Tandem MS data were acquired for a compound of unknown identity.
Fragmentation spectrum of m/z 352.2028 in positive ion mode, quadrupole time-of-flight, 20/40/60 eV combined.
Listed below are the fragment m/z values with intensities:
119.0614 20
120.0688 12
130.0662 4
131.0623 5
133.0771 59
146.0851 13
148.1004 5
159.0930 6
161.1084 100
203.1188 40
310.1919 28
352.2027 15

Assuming [M+H]+, what neutral mass results? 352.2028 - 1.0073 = 351.1955 Da.
Within 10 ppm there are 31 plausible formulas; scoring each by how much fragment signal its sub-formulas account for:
C14H25N9S +0.5 ppm, 90%
C21H25N3O2 +2.4 ppm, 100%
C16H26ClN7 +4.8 ppm, 100%
C14H22FN9O +6.8 ppm, 100%
C16H23F2N7 -7.9 ppm, 90%
Product-ion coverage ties C21H25N3O2 with C16H26ClN7; formula assigned as C21H25N3O2 (+2.4 ppm, RDBE 11).
Taking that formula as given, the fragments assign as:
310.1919 C19H24N3O+, loss of ketene (C2H2O)
203.1188 C12H15N2O+, loss of C9H11NO
161.1084 C10H13N2+, loss of C11H13NO2
159.0930 C10H11N2+, loss of C11H15NO2
146.0851 C9H10N2+, loss of C12H16NO2
133.0771 C8H9N2+, loss of C13H17NO2
131.0623 C8H7N2+, loss of C13H19NO2
120.0688 C7H8N2+, loss of C14H18NO2
119.0614 C7H7N2+, loss of C14H19NO2
The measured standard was 2-(5-acetyl-2,3,4,5-tetrahydro-1H-1,5-benzodiazepin-1-yl)-N-(3,4-dimethylphenyl)acetamide (C21H25N3O2), SMILES CC(=O)N1CCCN(CC(=O)Nc2ccc(C)c(C)c2)c2ccccc21.
